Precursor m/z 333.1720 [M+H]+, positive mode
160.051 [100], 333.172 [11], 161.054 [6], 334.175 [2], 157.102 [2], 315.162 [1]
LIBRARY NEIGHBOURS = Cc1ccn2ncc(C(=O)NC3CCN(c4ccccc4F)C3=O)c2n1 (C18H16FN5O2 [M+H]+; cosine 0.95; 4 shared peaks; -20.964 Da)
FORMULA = C20H20N4O
SMILES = C12(CCc3ccccc31)CC2CNC(=O)c1c(C)nn2cccnc12
INSTRUMENT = Bruker timsTOF Pro 2
COLLISION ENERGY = 20 eV
CCS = 170.0
